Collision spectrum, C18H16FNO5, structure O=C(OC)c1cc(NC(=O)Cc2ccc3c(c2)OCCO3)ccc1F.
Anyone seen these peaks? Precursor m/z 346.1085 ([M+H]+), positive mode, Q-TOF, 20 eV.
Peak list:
mass = 149.0605,314.0830,346.1092,170.0617
RelativeIntensity = 100,97,42,9
ion = -,C17H13FNO4+,C18H17FNO5+,C8H9FNO2+
